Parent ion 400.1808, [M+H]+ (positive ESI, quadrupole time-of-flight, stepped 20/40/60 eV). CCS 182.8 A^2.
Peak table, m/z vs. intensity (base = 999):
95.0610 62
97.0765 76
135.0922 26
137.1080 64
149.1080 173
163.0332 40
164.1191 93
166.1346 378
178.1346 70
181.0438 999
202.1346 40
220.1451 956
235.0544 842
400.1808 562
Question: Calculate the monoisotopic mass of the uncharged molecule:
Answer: 399.1729
Question: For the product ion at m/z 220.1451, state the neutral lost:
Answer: C8H8N2OS
Question: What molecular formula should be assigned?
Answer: C20H25N5O2S
Question: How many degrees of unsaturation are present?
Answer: 11
Question: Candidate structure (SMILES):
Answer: Cc1cc(C2CCCN(C(=O)CCn3cnc4sc(C)c(C)c4c3=O)C2)n[nH]1
